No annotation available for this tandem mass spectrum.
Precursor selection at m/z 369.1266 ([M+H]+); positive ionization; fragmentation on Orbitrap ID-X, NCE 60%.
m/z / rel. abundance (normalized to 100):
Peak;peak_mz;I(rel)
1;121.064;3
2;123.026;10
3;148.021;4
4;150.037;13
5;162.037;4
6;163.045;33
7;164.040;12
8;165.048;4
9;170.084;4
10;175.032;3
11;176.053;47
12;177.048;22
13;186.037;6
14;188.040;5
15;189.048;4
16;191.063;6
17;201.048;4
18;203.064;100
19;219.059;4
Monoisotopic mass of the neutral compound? 368.1195. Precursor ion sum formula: C20H21N2O3S+. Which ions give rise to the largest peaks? 203.064 C11H11N2S+; 191.063 C10H11N2S+; 188.040 C10H8N2S+; 186.037 C11H8NS+; 177.048 C9H9N2S+; 176.053 C10H10NS+; 164.040 C8H8N2S+; 150.037 C8H8NS+. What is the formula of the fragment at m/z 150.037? C8H8NS+. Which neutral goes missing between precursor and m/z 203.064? C9H10O3. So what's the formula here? C20H20N2O3S. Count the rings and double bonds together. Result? 12. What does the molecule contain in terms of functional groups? ester; benzene ring; thiazole. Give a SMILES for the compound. Cc1cccc2sc(N3CC(OC(=O)C(C)Oc4ccccc4)C3)nc12.
